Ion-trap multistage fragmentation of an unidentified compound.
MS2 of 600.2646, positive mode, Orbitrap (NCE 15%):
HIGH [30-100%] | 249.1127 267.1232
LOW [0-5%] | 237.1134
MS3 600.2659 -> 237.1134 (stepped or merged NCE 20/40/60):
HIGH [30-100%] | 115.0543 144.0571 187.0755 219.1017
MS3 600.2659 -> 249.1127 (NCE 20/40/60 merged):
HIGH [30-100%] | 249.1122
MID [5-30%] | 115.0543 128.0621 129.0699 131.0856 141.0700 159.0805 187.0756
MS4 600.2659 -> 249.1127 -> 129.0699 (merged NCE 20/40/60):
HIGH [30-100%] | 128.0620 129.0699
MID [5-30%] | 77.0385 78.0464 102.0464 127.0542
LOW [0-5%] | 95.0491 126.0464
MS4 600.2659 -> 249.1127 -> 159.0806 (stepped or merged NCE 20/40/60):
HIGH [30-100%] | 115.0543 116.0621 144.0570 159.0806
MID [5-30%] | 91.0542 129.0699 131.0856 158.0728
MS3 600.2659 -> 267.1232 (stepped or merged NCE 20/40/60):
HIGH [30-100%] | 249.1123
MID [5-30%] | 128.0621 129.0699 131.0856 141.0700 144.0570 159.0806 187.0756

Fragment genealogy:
C28H42NO13+ -(C15H25NO9)-> C13H17O4+
C28H42NO13+ -(C14H25NO9)-> C14H17O4+ -(C3H6O3)-> C11H11O+
C28H42NO13+ -(C14H23NO8)-> C14H19O5+
Question: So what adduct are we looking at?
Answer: [M+NH4]+
Question: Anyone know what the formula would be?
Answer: C28H38O13
Question: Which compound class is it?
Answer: Lignan glycosides
Question: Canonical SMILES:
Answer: c1(OC)cc(C2c3cc(OC)c(OC4OC(CO)C(O)C(O)C4O)c(OC)c3CC(CO)C2CO)cc(OC)c1O
